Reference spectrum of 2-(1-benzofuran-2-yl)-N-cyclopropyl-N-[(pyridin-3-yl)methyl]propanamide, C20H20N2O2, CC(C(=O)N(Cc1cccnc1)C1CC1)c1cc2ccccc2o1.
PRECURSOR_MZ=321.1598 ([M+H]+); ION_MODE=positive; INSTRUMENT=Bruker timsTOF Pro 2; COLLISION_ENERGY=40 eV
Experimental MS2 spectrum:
145.0656 [1000][C10H9O+]  93.0579 [449][C6H7N+]  92.0500 [406][C6H6N+]  117.0706 [168][C9H9+]  149.1081 [112][C9H13N2+]  133.0774 [111][C8H9N2+]  119.0609 [80][C7H7N2+]  132.0815 [79][C9H10N+]  115.0550 [68][C9H7+]  106.0655 [48][C7H8N+]  147.0924 [46][C9H11N2+]  117.0583 [43][C8H7N+]  120.0813 [42]  130.0659 [42][C9H8N+]  321.1593 [42][C20H21N2O2+]
